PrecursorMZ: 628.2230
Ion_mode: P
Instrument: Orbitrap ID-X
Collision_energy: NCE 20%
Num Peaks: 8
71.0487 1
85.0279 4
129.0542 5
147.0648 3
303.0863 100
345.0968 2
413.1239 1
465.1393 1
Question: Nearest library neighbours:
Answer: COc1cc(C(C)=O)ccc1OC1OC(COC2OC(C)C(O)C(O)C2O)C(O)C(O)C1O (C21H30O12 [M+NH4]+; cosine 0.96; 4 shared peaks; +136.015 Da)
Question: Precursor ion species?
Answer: [M+NH4]+
Question: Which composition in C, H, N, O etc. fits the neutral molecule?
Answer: C28H34O15
Question: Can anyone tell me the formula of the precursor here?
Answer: C28H38NO15+
Question: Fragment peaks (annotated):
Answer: 303.0863 C16H15O6+, 129.0542 C6H9O3+, 85.0279 C4H5O2+
Question: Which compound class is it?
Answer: Flavonoids / Flavonoid glycosides
Question: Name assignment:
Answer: hesperidin
Question: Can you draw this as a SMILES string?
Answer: COc1ccc(C2CC(=O)c3c(O)cc(OC4OC(COC5OC(C)C(O)C(O)C5O)C(O)C(O)C4O)cc3O2)cc1O
